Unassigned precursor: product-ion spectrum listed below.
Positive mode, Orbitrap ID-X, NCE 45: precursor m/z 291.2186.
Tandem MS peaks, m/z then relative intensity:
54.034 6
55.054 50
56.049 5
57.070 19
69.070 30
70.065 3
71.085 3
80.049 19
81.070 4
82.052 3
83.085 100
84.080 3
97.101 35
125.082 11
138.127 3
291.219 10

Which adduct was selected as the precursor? [M+H]+. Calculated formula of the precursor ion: C16H27N4O+. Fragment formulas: 125.082 C5H9N4+; 97.101 C7H13+; 83.085 C6H11+; 80.049 C5H6N+; 69.070 C5H9+; 57.070 C4H9+; 55.054 C4H7+; 54.034 C3H4N+. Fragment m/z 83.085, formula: C6H11+. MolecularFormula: C16H26N4O. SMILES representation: CCC(C(=O)N1CCn2nncc2C1)C1CCC(C)CC1.
